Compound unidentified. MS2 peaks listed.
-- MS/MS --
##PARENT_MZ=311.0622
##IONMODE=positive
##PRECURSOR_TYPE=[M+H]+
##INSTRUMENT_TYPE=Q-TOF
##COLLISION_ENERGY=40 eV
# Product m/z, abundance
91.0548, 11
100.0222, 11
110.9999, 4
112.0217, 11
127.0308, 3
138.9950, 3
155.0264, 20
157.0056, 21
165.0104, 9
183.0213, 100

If [M+H]+ is correct, the neutral compound is 311.0622 - 1.0073 = 310.0549 Da.
Of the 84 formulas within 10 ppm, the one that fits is C14H15ClN2O2S (+2.1 ppm, RDBE 8).
Breaking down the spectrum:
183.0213 C9H8ClO2+, loss of C5H8N2S
165.0104 C9H6ClO+, loss of C5H10N2OS
157.0056 C7H6ClO2+, loss of C7H10N2S
155.0264 C8H8ClO+, loss of C6H8N2OS
112.0217 C5H6NS+, loss of C9H10ClNO2
100.0222 C4H6NS+, loss of C10H10ClNO2
91.0548 C7H7+, loss of C7H9ClN2O2S; benzyl/tropylium
In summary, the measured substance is Cc1ncsc1CNCc1cc(Cl)c2c(c1)OCCO2, of composition C14H15ClN2O2S.
